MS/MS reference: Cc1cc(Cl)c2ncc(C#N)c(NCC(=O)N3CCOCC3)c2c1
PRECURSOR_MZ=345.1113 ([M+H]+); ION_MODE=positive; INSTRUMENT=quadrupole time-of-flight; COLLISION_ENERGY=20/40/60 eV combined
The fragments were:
345.1118 999 C17H18ClN4O2+
230.0490 959 C12H9ClN3+
215.0252 294
194.0721 235 C12H8N3+
193.0643 26
188.0144 52
180.0554 20 C11H6N3+
179.0486 41
168.0679 21 C11H8N2+
167.0609 39 C11H7N2+
140.0502 24 C10H6N+
